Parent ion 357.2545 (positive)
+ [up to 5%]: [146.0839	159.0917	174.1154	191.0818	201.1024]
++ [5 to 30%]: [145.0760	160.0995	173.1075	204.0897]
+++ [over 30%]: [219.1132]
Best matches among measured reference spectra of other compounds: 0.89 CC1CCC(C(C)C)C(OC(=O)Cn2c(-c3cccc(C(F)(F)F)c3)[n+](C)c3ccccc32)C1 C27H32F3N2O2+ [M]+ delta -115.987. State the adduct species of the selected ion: [M]+. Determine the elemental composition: C22H33N2O2+. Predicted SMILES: CCc1n(CC(=O)OC2CC(C)CCC2C(C)C)c2ccccc2[n+]1C. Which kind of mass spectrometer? Orbitrap ID-X. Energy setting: NCE 60%.
